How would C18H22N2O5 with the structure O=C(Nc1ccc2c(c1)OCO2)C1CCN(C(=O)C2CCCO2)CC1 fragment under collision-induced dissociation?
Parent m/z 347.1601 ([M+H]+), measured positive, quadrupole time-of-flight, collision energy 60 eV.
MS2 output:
# Ion m/z	Relative	ion
188.072	5	C11H10NO2+
138.055	6	C7H8NO2+
136.040	20	C7H6NO2+
112.077	87	C6H10NO+
94.065	32	C6H8N+
93.057	4	C6H7N+
84.081	100	C5H10N+
84.045	4	C4H6NO+
82.066	7	C5H8N+
80.050	5	C5H6N+
77.039	8	C6H5+
71.049	70	C4H7O+
69.033	3	C4H5O+
68.051	3	C4H6N+
67.055	3	C5H7+
